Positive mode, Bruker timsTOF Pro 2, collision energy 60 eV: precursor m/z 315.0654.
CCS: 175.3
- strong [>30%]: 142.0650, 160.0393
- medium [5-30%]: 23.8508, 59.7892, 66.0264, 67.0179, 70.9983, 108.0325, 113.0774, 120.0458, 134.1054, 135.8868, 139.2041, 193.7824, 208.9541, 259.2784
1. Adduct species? [M+H]+
2. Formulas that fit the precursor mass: C7H13Cl2FN8O (+2.5 ppm), C12H14N2O6S (+2.8 ppm), C11H19ClO6S (-3.1 ppm), C13H7F5N4 (-3.1 ppm), C9H18N2O6S2 (-8.0 ppm); 81 CHNOPSFCl formulas within 10 ppm
3. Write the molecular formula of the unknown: C12H14N2O6S
4. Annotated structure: COc1ccc(S(N)(=O)=O)cc1NC(=O)C1CC1C(=O)O
5. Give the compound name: 2-[(2-methoxy-5-sulfamoylphenyl)carbamoyl]cyclopropane-1-carboxylic acid
